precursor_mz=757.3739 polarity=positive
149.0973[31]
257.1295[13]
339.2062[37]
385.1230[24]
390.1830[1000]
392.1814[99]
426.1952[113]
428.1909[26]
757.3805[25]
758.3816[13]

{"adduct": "[2M+Na]+", "formula": "C18H29N3O3S", "rdbe": "6", "smiles": "Cc1cc(C)c(NC(=O)CNS(=O)(=O)N(C)C2CCCCC2)c(C)c1", "instrument": "Bruker timsTOF Pro 2", "collision_energy": "20 eV", "ccs": "275.7"}
